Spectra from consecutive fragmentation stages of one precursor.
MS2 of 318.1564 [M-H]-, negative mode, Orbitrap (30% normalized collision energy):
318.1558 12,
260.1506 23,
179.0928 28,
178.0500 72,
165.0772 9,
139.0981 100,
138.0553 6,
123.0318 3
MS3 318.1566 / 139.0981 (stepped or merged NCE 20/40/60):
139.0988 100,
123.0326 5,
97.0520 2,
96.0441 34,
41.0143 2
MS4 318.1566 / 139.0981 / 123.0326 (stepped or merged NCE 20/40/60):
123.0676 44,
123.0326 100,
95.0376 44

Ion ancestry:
C15H20N5O3-, minus C9H9NO3 gives C6H11N4-
Question: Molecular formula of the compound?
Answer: C15H21N5O3
Question: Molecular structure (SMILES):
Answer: COc1cn(CC(=O)Nc2n[nH]c(CC(C)C)n2)c(C)cc1=O
